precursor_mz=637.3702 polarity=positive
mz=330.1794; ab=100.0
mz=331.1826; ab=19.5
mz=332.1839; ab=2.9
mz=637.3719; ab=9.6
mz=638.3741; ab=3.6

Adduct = [2M+Na]+
Formula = C16H25N3O3
Precursor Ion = C32H50N6NaO6+
Instrument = Bruker timsTOF Pro 2
Collision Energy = 20 eV
Ccs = 260.1
